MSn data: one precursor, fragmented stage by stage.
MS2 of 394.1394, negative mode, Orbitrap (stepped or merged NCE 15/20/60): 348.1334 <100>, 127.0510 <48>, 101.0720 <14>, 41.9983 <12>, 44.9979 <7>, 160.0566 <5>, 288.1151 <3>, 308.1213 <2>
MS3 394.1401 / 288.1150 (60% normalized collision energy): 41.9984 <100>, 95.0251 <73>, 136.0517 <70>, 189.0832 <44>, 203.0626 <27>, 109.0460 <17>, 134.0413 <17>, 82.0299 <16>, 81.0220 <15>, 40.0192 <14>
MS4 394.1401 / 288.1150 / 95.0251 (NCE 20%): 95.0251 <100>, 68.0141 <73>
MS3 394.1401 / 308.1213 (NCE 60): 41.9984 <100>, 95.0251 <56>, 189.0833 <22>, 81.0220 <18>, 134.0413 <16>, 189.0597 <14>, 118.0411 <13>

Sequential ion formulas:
C16H20F4N3O4-, minus CH5F3O2 gives C15H15FN3O2-, minus C11H12FNO gives C4H3N2O-
C16H20F4N3O4-, minus CH4F2O2 gives C15H16F2N3O2-
1. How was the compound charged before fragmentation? [M+HCOO]-
2. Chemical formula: C15H19F4N3O2
3. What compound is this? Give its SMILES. CCNC(=O)CNC(=O)C(NCC(F)(F)F)c1ccc(F)cc1C
